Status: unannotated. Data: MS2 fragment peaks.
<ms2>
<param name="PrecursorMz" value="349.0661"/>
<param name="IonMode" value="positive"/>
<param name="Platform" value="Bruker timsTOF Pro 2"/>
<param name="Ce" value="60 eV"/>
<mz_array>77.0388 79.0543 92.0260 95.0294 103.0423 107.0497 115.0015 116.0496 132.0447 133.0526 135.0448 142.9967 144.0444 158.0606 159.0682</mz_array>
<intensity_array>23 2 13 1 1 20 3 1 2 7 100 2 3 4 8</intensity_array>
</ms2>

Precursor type [M+H]+; M(neutral) = 349.0661 - 1.0073 = 348.0588 Da.
Candidate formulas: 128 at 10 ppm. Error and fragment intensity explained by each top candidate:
C9H13FN8O2S2 +0.4 ppm, 100%
C17H9FN6S -1.5 ppm, 100%
C11H8F4N6O3 -1.7 ppm, 100%
C16H13FN2O4S +2.3 ppm, 100%
Peak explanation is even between C16H13FN2O4S and C17H9FN6S. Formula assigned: C16H13FN2O4S (+2.3 ppm, RDBE 11).
Fragments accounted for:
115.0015 C5H4FS+, loss of C11H10N2O4
92.0260 C6H4O+, loss of C10H10FN2O3S
77.0388 C6H5+, loss of C10H9FN2O4S; phenyl
Annotated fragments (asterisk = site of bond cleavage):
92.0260 *Oc1ccc(*)cc1
Our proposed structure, COc1ccc(-c2nc(CS(=O)(=O)c3ccc(F)cc3)no2)cc1, matches the formula C16H13FN2O4S.
